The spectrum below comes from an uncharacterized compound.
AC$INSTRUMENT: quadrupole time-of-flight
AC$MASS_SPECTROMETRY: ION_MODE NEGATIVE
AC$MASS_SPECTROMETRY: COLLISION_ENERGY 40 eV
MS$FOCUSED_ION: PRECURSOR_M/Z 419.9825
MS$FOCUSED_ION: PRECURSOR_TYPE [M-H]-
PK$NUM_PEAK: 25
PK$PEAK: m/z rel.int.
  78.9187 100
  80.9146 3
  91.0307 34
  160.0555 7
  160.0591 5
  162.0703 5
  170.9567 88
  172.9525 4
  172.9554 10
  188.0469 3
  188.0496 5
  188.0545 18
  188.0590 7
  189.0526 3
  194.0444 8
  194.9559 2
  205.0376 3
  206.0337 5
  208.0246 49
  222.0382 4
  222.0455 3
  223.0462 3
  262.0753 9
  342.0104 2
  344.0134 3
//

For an [M-H]- ion, the uncharged species has mass 419.9825 + 1.0073 = 420.9898 Da.
Allowing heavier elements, C17H13BrFN3O2S fits at +0.4 ppm (RDBE 12).
Annotated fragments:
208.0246 C10H7FNOS-, loss of C7H5BrN2O
188.0545 C11H10NS-, loss of C6H2BrFN2O2
170.9567 C5H4BrN2-, loss of C12H8FNO2S
91.0307 C5H3N2-, loss of C12H9BrFNO2S
78.9187 Br-, loss of C17H12FN3O2S; bromide
Assigned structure Cc1sc(=O)n(CC(=O)Nc2ccncc2Br)c1-c1ccc(F)cc1; molecular formula C17H13BrFN3O2S.
